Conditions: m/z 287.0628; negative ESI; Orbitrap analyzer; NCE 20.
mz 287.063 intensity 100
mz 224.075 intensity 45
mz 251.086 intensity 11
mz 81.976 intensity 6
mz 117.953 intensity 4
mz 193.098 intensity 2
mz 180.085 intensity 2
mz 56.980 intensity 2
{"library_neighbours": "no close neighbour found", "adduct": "[M-H]-", "candidate_formulas": "C12H17ClN2O2S (+0.5 ppm), C7H14F2N4O4S (-1.1 ppm), C11H17N2O3PS (+1.1 ppm), C8H18FN2O4PS (-2.8 ppm); 26 CHNOPSFCl formulas within 5 ppm", "formula": "C12H17ClN2O2S", "precursor_ion": "C12H16ClN2O2S-", "smiles": "C1CN(Cc2ncc(Cl)s2)CCC1(CC)C(=O)O", "name": "1-[(5-chloro-1,3-thiazol-2-yl)methyl]-4-ethylpiperidine-4-carboxylic acid"}
